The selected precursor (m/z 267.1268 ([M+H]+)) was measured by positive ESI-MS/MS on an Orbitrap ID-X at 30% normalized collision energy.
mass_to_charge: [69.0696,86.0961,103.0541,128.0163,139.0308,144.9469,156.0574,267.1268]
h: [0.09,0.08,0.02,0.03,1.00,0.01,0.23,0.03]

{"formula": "C14H19ClN2O", "smiles": "O=C(NCCc1cccc(Cl)c1)NCC1CCC1"}
